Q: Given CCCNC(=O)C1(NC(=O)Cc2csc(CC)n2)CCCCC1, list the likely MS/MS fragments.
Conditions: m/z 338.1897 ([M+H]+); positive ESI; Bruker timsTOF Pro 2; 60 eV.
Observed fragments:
98.097 = 100 <C6H12N+> / 126.038 = 74 <C6H8NS+> / 70.995 = 24 / 81.070 = 15 <C6H9+> / 154.033 = 5 <C7H8NOS+> / 79.055 = 5 <C6H7+>
Ion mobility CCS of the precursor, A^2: 182.0
